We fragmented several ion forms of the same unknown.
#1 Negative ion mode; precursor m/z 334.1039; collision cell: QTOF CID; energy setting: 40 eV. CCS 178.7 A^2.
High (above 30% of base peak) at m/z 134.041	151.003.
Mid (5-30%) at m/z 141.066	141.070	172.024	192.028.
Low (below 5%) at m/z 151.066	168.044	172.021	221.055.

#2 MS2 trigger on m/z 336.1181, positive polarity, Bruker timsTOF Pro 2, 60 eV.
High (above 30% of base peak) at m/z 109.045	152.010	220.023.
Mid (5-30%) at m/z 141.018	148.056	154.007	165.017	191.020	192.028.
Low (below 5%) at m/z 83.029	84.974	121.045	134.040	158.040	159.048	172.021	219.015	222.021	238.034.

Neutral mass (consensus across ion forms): 335.1112 from 334.1039 as [M-H]-, 335.1108 from 336.1181 as [M+H]+
formula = C16H18FN3O2S
fragments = from the [M+H]+ precursor, 220.023 C11H7FNOS+, 192.028 C10H7FNS+, 191.020 C10H6FNS+, 154.007 C5H4N3OS+, 109.045 C7H6F+
smiles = CC(C)NC(=O)CNC(=O)c1csc(Cc2ccccc2F)n1
